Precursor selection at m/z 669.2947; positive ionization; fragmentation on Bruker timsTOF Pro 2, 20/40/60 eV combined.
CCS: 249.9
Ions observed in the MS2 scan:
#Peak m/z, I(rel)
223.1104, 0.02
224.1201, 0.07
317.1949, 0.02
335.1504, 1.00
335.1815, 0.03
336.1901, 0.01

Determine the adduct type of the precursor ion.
[2M+H]+
What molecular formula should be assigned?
C19H18N4O2
Top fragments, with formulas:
335.1504 C19H19N4O2+; 224.1201 C14H14N3+
Compound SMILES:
Cc1nc2cc(NC(=O)C3CCC(=O)N3)ccc2n1-c1ccccc1
